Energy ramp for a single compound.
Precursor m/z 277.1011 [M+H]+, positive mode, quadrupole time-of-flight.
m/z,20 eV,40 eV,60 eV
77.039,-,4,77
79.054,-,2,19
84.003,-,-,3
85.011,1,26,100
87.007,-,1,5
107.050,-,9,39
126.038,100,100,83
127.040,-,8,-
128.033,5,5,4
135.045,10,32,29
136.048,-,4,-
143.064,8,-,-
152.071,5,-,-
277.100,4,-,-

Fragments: 135.045 C8H7O2+; 126.038 C6H8NS+; 107.050 C7H7O+; 79.054 C6H7+; 77.039 C6H5+
Formula: C14H16N2O2S
Name: 2-hydroxy-5-methyl-N-[1-(2-methyl-1,3-thiazol-4-yl)ethyl]benzamide
Smiles: Cc1ccc(O)c(C(=O)NC(C)c2csc(C)n2)c1
